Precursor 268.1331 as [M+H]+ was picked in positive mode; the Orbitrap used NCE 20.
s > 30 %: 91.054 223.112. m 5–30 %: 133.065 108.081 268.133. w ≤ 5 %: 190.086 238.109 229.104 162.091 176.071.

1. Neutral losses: CH3NO (formamide (or NH3 + CO)) to 223.112; C6H6 (benzene) to 190.086
2. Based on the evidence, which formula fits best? C17H17NO2
3. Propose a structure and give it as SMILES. O=C(NCc1ccccc1)C1CCOc2ccccc21
